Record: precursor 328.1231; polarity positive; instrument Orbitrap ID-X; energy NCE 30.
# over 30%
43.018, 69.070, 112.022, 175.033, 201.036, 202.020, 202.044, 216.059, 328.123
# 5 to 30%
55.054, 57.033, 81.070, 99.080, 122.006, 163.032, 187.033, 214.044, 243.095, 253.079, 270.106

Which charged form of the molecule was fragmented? [M+H]+. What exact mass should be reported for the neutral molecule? 327.1154. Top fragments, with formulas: 216.059 C11H10N3S+, 202.044 C10H8N3S+, 69.070 C5H9+. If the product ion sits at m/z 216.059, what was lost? C5H8N2O. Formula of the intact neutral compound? C16H17N5OS. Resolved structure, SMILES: CCC1(Cn2cc(-c3csc(-c4ccccn4)n3)nn2)COC1.
